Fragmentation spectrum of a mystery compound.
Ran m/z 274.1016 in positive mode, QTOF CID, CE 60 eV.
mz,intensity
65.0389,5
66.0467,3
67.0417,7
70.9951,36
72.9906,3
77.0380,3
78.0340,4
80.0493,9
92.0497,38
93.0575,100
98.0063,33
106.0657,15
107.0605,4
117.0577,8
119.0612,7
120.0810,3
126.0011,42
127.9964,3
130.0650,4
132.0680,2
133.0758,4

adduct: [M+H]+
formula: C14H15N3OS
smiles: Cc1ncsc1C(=O)N(Cc1cccnc1)C1CC1
name: N-cyclopropyl-4-methyl-N-[(pyridin-3-yl)methyl]-1,3-thiazole-5-carboxamide
